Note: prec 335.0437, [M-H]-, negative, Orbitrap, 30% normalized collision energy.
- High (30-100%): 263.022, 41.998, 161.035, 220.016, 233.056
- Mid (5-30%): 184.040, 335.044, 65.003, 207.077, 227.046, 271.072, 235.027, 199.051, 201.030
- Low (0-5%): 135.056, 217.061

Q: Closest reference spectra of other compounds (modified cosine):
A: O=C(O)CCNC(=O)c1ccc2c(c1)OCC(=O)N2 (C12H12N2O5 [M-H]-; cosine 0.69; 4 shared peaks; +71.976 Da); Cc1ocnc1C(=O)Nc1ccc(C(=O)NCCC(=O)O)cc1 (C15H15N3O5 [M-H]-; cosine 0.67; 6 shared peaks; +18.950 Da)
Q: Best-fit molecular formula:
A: C15H13ClN2O5
Q: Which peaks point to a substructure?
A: 41.998 = cyanate
Q: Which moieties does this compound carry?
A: carboxylic acid; amide; benzene ring; furan; aryl chloride
Q: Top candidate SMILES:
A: O=C(O)CCNC(=O)c1ccc(NC(=O)c2ccc(Cl)o2)cc1
Q: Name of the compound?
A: 3-{[4-(5-chlorofuran-2-amido)phenyl]formamido}propanoic acid
